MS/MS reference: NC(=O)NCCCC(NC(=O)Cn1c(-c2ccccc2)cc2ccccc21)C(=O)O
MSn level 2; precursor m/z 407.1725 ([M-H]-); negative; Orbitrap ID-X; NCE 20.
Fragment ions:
131.0816 / 0.25 <C5H11N2O2->, 174.0872 / 0.45 <C6H12N3O3->, 364.1650 / 1.00 <C21H22N3O3->, 390.1440 / 0.07 <C22H20N3O4->, 407.1708 / 0.24 <C22H23N4O4->
